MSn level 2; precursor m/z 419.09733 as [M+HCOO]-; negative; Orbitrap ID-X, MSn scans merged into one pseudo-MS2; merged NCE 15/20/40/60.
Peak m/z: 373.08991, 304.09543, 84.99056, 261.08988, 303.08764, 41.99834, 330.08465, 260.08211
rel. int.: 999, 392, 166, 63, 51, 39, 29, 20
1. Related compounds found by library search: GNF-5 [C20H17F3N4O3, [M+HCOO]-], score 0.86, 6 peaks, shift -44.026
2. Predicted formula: C18H13F3N4O2
3. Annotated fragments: 303.08764 C17H11N4O2-, 84.99056 CF3O-, 41.99834 CNO-
4. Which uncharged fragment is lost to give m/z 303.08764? C2H3F3O2
5. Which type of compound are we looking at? Pyrimidines and pyrimidine derivatives
6. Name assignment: GNF-2
7. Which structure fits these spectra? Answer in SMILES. NC(=O)c1cccc(-c2cc(Nc3ccc(OC(F)(F)F)cc3)ncn2)c1
